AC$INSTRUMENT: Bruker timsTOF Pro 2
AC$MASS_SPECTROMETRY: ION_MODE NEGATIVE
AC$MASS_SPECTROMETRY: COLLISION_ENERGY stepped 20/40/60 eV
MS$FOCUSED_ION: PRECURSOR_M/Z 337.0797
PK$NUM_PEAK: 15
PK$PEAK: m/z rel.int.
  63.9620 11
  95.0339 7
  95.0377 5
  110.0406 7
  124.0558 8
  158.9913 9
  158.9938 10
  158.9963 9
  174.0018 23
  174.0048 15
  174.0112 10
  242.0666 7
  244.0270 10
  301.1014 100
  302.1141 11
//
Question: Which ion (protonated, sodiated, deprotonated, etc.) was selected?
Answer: [M+Cl]-
Question: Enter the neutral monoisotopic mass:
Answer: 302.1100
Question: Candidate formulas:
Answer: C13H19FN2O3S (+0.9 ppm), C9H18F3N4O2P (-5.5 ppm), C10H23O8P (-9.1 ppm); 50 CHNOPSFCl formulas within 10 ppm
Question: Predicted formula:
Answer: C13H19FN2O3S
Question: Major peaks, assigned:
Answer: 301.1014 C13H18FN2O3S-; 242.0666 C11H13FNO2S-; 174.0048 C6H5FNO2S-; 158.9938 C6H4FO2S-; 63.9620 O2S-
Question: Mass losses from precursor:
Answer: ClH (hydrogen chloride) to 301.1014
Question: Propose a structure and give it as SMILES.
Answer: CNC(=O)C(CC(C)C)NS(=O)(=O)c1ccc(F)cc1
Question: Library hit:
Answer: 2-(4-fluorobenzenesulfonamido)-N,4-dimethylpentanamide
